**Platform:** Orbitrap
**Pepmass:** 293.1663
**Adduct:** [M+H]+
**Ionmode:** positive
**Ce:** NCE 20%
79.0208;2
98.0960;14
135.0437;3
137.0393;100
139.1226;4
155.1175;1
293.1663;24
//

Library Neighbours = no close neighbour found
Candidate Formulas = C16H21FN2O2 (+1.1 ppm), C11H22ClFN6 (+4.0 ppm), C14H26FO3P (-4.6 ppm); 8 CHNOPSFCl formulas within 5 ppm
Formula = C16H21FN2O2
Precursor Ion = C16H22FN2O2+
Smiles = CC(=O)NCC1CCN(C(=O)c2ccc(F)cc2C)CC1
